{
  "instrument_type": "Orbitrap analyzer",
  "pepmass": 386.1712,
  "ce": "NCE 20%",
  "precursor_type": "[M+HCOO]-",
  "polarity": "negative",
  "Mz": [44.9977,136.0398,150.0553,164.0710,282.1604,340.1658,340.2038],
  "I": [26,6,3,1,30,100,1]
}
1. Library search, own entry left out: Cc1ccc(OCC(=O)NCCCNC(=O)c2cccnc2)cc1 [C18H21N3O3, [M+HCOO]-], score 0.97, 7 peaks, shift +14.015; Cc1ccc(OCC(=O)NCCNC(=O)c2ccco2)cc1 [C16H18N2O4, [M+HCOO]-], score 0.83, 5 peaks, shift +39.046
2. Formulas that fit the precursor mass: C14H24ClN7O (-0.3 ppm), C15H27F3NO2P (-0.4 ppm), C19H23N3O3 (-2.8 ppm); 19 CHNOPSFCl formulas within 5 ppm
3. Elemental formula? C19H23N3O3
4. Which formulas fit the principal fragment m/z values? 340.1658 C19H22N3O3-, 282.1604 C17H20N3O-, 150.0553 C8H8NO2-
5. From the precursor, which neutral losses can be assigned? CH2O2 (formic acid from the adduct) to 340.1658
6. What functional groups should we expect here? amide; benzene ring; pyridine
7. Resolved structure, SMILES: C(Oc1cccc(C)c1)C(=O)NCCCNC(=O)c1ccc(C)nc1
